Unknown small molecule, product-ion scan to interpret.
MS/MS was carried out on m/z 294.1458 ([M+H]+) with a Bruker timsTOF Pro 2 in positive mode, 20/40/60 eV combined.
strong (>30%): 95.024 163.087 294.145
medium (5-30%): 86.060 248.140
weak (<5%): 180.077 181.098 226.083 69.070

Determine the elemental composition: C14H19N3O4
Which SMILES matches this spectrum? O=C(O)C1CN(C(=O)c2ccn(C3CCCC3)n2)CCO1
